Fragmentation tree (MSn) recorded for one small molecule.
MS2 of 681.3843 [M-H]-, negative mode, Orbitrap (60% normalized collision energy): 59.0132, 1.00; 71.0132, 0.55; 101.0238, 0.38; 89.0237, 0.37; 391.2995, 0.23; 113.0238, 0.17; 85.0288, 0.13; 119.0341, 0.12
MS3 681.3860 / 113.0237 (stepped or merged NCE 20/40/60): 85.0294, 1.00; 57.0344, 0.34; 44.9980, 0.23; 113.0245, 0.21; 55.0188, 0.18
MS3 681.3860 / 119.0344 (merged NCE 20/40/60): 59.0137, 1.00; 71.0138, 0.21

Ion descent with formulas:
C36H57O12-, minus C31H52O9 gives C5H5O3-
C36H57O12-, minus C32H50O8 gives C4H7O4-
formula	C36H58O12
smiles	CC1(C)CCC2(C(=O)O)C(O)CC3(C)C(=CCC4C5(C)CC(O)C(OC6OC(CO)C(O)C(O)C6O)C(CO)(CO)C5CCC43C)C2C1
name	3-O-beta-D-Glucopyranosylplatycodigenin
